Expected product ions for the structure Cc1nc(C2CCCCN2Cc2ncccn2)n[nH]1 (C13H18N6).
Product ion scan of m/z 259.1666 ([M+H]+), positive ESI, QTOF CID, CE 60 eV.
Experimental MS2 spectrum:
Ion m/z  rel. int.
68.050  58
80.050  14
81.045  29
82.066  100
83.074  68
93.045  47
94.053  45
95.060  14
96.082  75
119.061  20
120.058  11
121.077  32
131.061  34
148.087  57
176.119  33
CCS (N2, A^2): 158.7
